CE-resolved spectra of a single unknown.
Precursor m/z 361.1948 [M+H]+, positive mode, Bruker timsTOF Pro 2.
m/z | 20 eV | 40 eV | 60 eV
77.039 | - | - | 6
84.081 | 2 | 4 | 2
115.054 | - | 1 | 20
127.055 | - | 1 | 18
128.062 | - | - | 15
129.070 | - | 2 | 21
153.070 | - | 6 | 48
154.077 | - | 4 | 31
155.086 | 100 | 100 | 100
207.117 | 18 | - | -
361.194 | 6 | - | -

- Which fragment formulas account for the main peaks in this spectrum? 207.117 C16H15+; 155.086 C12H11+; 154.077 C12H10+; 153.070 C12H9+; 129.070 C10H9+; 128.062 C10H8+; 127.055 C10H7+
- Which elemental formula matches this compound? C20H28N2O2S
- Enter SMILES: CCCS(=O)(=O)NC1CCN(C(C)c2ccc3ccccc3c2)CC1
